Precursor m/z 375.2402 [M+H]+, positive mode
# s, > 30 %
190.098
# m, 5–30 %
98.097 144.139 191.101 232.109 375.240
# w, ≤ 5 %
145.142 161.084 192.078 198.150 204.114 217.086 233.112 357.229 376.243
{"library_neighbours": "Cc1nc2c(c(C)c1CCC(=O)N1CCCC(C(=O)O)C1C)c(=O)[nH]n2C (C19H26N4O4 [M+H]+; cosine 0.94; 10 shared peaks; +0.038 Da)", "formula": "C20H30N4O3", "fragments": "232.109 C12H14N3O2+; 190.098 C10H12N3O+; 144.139 C8H18NO+; 98.097 C6H12N+", "groups": "amide, pyridine, piperidine, pyrazole", "smiles": "CCOCC1CCCN(C(=O)CCc2c(C)nc3c(c2C)c(=O)[nH]n3C)C1", "instrument": "Bruker timsTOF Pro 2", "collision_energy": "40 eV", "ccs": "193.1"}
